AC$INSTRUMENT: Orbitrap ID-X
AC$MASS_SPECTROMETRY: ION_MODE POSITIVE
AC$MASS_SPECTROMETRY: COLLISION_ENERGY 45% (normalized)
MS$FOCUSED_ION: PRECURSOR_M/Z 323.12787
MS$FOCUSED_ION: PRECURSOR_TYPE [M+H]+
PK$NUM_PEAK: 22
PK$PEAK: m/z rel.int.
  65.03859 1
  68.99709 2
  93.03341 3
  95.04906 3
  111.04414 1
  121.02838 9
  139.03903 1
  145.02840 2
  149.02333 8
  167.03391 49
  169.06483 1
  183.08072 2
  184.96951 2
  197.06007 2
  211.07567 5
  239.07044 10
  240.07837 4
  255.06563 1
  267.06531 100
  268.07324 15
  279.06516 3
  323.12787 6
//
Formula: C20H18O4
Groups: phenol; benzene ring; prenyl
Smiles: CC(C)=CCc1cc2c(=O)cc(-c3ccc(O)cc3)oc2cc1O
Name: Licoflavone A
Main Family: Fabaceae
